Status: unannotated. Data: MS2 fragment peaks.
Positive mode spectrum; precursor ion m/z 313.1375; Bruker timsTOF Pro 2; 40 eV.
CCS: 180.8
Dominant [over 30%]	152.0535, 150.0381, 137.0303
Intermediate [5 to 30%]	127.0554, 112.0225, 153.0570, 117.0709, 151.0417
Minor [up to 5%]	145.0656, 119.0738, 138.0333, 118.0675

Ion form [M+H]+; neutral M computed as 313.1375 - 1.0073 = 312.1302.
Taking C18H20N2OS from the 42 candidates at 10 ppm (+1.9 ppm error, RDBE 10).
Main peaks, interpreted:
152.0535 C8H10NS+, loss of C10H11NO
150.0381 C8H8NS+, loss of C10H13NO
145.0656 C10H9O+, loss of C8H12N2S
137.0303 C7H7NS+, loss of C11H14NO
127.0554 C10H7+, loss of C8H14N2OS
117.0709 C9H9+, loss of C9H12N2OS
112.0225 C5H6NS+, loss of C13H15NO
Structure: Cc1cnc(C(NC(=O)C2CC2c2ccccc2)C2CC2)s1 (C18H20N2OS).
